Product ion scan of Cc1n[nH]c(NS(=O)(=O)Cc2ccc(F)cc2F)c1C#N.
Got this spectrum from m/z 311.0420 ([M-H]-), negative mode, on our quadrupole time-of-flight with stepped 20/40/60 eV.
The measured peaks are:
120.0442: 94, 127.0369: 4, 184.0064: 34, 190.9988: 5, 227.0742: 7, 243.0699: 2, 311.0421: 100
Ion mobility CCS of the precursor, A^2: 159.7
